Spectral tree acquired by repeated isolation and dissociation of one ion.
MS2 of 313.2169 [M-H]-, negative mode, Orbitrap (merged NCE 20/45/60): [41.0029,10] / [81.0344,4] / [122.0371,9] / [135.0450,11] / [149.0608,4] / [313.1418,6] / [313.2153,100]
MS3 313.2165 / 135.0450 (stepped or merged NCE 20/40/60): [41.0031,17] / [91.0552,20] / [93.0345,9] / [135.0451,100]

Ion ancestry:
C21H29O2-, minus C13H22 gives C8H7O2-
Question: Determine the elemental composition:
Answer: C21H30O2
Question: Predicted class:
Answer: Phenols / Benzenediols
Question: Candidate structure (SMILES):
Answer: C(CCCCC=CCC=CCC=C)CCc1cc(O)cc(O)c1
Question: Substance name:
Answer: Cardol triene
Question: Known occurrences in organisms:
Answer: Anacardium occidentale
